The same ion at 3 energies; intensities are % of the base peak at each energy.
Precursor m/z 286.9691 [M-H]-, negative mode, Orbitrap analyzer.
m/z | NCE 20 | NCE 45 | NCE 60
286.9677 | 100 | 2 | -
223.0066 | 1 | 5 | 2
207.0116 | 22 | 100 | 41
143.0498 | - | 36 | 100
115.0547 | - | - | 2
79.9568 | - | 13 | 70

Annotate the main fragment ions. 207.0116 C10H7O3S-; 79.9568 O3S-. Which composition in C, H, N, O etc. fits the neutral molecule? C10H8O6S2. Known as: 1,5-NAPHTHALENEDISULFONIC ACID. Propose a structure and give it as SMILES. O=S(=O)(O)c1cccc2c(S(=O)(=O)O)cccc12.
